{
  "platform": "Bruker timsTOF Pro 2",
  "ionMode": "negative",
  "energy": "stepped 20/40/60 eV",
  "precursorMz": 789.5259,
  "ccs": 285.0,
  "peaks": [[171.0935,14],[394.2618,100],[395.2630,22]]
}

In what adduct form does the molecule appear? [2M-H]-. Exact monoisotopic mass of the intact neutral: 395.2685. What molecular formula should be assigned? C23H33N5O. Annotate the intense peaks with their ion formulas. 394.2618 C23H32N5O-; 171.0935 C11H11N2-. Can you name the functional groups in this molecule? amide, tertiary amine, benzene ring, piperidine, pyrazole. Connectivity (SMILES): Cc1ccc(-c2cc(C(=O)NC3CCN(C4CCN(C)CC4)CC3)[nH]n2)cc1C. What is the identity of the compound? 3-(3,4-dimethylphenyl)-N-{1'-methyl-[1,4'-bipiperidin]-4-yl}-1H-pyrazole-5-carboxamide.
